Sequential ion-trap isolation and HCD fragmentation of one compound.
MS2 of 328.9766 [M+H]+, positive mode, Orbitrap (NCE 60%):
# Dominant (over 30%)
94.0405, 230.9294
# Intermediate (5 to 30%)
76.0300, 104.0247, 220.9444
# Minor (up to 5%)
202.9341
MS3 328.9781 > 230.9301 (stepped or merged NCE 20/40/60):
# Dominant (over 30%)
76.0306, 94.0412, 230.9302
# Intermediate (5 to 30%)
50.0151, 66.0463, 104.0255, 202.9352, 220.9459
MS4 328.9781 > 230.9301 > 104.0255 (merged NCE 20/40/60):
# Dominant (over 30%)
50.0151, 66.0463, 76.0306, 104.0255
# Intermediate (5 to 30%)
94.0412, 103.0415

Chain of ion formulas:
C11H10IN2O2+ -(C4H6N2O)-> C7H4IO+ -(I)-> C7H4O+
Which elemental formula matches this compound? C11H9IN2O2
Annotation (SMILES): Cc1cc(NC(=O)c2ccccc2I)no1
